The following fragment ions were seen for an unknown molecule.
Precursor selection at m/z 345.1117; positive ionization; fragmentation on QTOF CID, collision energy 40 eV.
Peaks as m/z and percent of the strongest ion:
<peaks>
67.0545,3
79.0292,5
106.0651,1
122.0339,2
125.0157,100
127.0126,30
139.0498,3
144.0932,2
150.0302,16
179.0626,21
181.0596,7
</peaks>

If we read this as [M+H]+, the neutral should be 345.1117 - 1.0073 = 344.1044 Da.
Against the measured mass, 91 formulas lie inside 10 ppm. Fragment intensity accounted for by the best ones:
C12H14F2N6O4 -0.1 ppm, 100%
C14H20N2O6S +0.6 ppm, 100%
C17H17ClN4O2 +1.2 ppm, 100%
C16H17N4O3P +1.7 ppm, 100%
The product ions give C17H17ClN4O2 and C12H14F2N6O4 the same support; formula: C17H17ClN4O2 (+1.2 ppm, RDBE 11).
With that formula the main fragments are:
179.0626 C11H12Cl+, loss of C6H6N4O2
150.0302 C6H4N3O2+, loss of C11H14ClN
125.0157 C7H6Cl+, loss of C10H12N4O2; chlorobenzyl
79.0292 C4H3N2+, loss of C13H15ClN2O2
Here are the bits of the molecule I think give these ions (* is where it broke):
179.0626 *C1CCCC1c1ccc(Cl)cc1
150.0302 *C(=O)c1nccnc1C(N)=O
125.0157 *C(*)c1ccc(Cl)cc1
79.0292 *c1nccnc1*
In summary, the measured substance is NC(=O)c1nccnc1C(=O)NC1CCCC1c1ccc(Cl)cc1, of composition C17H17ClN4O2.
